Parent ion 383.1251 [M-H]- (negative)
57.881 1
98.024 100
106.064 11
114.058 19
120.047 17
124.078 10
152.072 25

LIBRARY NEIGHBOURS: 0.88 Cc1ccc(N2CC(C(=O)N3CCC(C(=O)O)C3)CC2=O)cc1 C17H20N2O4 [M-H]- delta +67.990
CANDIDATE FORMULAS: C20H20N2O6 (+0.6 ppm), C13H26ClFN6S2 (-2.4 ppm), C20H20F4O3 (-6.5 ppm), C14H18F2N8OS (+8.2 ppm); 132 CHNOPSFCl formulas within 10 ppm
FORMULA: C20H20N2O6
FRAGMENTS: 152.072 C8H10NO2-, 124.078 C7H10NO-, 120.047 C7H6NO-, 114.058 C5H8NO2-, 98.024 C4H4NO2-
SMILES: COc1ccc(CNC(=O)CCN2C(=O)COc3ccccc32)cc1C(=O)O
INSTRUMENT: Bruker timsTOF Pro 2
COLLISION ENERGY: 60 eV
CCS: 192.1
